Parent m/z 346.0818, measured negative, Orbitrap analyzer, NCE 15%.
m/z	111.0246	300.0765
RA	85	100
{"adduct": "[M+HCOO]-", "formula": "C13H11F4N3O", "groups": "benzene ring, pyrimidine, trifluoromethyl, aryl fluoride", "smiles": "Fc1ccc(OCCNc2cc(C(F)(F)F)ncn2)cc1"}
